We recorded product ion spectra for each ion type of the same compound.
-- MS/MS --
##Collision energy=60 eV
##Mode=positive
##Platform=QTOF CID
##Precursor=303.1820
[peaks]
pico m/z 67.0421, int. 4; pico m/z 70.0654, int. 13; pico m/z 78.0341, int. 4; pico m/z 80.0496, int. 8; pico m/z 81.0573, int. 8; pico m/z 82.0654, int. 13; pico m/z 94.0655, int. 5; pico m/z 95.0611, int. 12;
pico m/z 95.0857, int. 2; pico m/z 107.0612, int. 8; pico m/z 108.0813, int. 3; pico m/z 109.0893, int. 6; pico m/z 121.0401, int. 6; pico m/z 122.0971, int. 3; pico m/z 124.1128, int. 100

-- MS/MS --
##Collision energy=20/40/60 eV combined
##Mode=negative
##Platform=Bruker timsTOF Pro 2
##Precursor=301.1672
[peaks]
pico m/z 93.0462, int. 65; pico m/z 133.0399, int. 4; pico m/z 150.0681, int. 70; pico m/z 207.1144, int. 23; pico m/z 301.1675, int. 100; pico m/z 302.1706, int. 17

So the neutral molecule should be 302.1747 from 303.1820 as [M+H]+; 302.1745 from 301.1672 as [M-H]-.
formula: C16H22N4O2
fragments: from the [M-H]- precursor, 207.1144 C11H15N2O2-, 150.0681 C7H8N3O-, 133.0399 C7H5N2O-, 93.0462 C5H5N2-
smiles: O=C(CNC(=O)C(C1CC1)N1CCCC1)Nc1cccnc1
